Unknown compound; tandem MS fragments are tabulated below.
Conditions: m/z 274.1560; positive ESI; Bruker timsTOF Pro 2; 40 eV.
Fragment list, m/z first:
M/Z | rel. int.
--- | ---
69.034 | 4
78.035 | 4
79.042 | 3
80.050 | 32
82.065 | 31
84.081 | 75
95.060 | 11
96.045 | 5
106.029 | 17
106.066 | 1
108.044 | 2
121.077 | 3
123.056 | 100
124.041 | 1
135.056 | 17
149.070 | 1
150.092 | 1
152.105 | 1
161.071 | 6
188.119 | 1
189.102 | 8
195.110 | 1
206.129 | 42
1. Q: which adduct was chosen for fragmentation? [M+H]+
2. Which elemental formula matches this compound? C15H19N3O2
3. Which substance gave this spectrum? N-(1-cyclopropanecarbonylpiperidin-4-yl)pyridine-4-carboxamide
4. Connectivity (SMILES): O=C(NC1CCN(C(=O)C2CC2)CC1)c1ccncc1
